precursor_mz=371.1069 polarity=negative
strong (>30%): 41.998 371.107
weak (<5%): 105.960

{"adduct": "[M-H]-", "formula": "C19H20N2O4S", "fragments": "41.998 CNO-", "diagnostic_ions": "41.998 = cyanate", "rdbe": "11", "smiles": "Cc1ccccc1CS(=O)(=O)NC(=O)CN1CCc2ccccc2C1=O", "instrument": "Orbitrap ID-X", "collision_energy": "merged NCE 20/45/60"}
